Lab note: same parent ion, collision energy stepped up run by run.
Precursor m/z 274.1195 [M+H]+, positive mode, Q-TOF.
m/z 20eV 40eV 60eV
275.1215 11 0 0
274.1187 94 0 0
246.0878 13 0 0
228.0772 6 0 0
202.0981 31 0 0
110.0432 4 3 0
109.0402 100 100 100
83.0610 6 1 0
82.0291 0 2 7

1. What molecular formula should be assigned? C14H15N3O3
2. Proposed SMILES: CCOC(=O)c1ccc(NC(=O)c2cnn(C)c2)cc1
